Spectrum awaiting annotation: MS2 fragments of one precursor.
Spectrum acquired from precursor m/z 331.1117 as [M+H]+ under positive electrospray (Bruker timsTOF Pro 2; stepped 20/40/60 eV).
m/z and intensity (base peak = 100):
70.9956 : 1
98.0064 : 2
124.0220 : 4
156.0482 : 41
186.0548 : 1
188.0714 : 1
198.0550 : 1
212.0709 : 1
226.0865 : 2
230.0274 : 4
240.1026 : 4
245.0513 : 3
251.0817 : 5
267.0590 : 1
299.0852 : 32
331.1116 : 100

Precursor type [M+H]+; M(neutral) = 331.1117 - 1.0073 = 330.1044 Da.
For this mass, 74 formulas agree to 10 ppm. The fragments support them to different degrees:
C10H18N8OS2 -0.2 ppm, 98%
C8H20FN6O3PS +1.5 ppm, 96%
C17H18N2O3S +1.8 ppm, 100%
C12H19ClN6OS +4.4 ppm, 100%
C11H19N6O2PS +5.0 ppm, 100%
Rather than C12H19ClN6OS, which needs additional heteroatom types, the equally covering C17H18N2O3S is selected (+1.8 ppm, RDBE 10).
With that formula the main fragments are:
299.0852 C16H15N2O2S+, loss of methanol (CH4O)
156.0482 C7H10NOS+, loss of C10H9NO2
124.0220 C6H6NS+, loss of C11H13NO3
Which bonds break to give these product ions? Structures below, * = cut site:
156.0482 *Cc1csc(C(C)OC)n1
124.0220 *Cc1csc(C(*)C)n1
Correct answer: COc1ccc2c(OCc3csc(C(C)OC)n3)ccnc2c1 with formula C17H18N2O3S
Stereochemistry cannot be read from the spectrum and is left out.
